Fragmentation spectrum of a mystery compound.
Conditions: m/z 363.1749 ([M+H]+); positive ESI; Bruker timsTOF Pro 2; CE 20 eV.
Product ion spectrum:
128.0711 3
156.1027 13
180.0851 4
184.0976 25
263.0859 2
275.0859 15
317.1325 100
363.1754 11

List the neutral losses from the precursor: C2H6O (ethanol) to 317.1325. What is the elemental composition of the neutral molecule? C19H26N2O3S. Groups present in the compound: amide; carbamate; thioether; benzene ring; piperidine. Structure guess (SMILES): CCOC(=O)N1CCC(C(=O)N2CCC(C)Sc3ccccc32)CC1.
